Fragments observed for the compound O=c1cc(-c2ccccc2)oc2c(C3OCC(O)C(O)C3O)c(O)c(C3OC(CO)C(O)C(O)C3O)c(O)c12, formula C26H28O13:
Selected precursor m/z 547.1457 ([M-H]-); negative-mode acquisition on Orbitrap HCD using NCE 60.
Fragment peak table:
m/z       Relative  Annotation
280.073   200       C17H12O4-
281.081   550       C17H13O4-
295.060   143       C17H11O5-
309.076   414       C18H13O5-
321.076   115       C19H13O5-
337.071   1000      C19H13O6-
349.071   190       C20H13O6-
367.081   462       C20H15O7-
